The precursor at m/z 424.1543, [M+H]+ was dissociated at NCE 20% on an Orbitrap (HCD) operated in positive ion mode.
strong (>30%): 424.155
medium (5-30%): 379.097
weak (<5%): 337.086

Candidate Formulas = C22H22ClN5O2 (+1.9 ppm), C17H27F2N3O3S2 (+2.0 ppm), C28H17N5 (-3.2 ppm), C12H28ClF2N7OS2 (+4.0 ppm), C11H21F4N7O6 (-4.5 ppm); 88 CHNOPSFCl formulas within 5 ppm
Formula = C22H22ClN5O2
Neutral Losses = C2H7N (dimethylamine or ethylamine) to 379.097
Class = 1,4-benzodiazepines
Smiles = CCNC(=O)CC1N=C(c2ccc(Cl)cc2)c2cc(OC)ccc2-n2c(C)nnc21
